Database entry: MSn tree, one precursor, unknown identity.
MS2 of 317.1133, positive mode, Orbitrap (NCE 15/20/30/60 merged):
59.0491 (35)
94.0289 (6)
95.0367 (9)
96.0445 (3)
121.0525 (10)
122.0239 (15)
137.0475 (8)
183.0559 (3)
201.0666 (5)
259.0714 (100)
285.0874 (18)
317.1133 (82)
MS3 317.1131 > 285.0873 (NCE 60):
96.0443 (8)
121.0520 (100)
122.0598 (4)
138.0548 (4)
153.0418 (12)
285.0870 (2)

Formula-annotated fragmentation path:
C16H17N2O5+ -(CH4O)-> C15H13N2O4+
ADDUCT	[M+H]+
FORMULA	C16H16N2O5
SMILES	COCCOc1cc(C(=O)Nc2ccc3c(c2)OCO3)ccn1
